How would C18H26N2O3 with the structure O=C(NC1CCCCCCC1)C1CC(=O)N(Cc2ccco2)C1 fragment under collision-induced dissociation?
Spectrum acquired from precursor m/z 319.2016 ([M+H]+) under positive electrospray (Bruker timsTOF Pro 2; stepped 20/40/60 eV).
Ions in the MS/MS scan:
| m/z | rel. int. |
|---|---|
| 69.0704 | 6 |
| 81.0337 | 100 |
| 111.1177 | 3 |
| 112.0398 | 21 |
| 124.0395 | 2 |
| 141.0668 | 20 |
| 222.1494 | 3 |
| 251.1757 | 35 |
| 319.2018 | 5 |
Ion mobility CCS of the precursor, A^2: 184.7
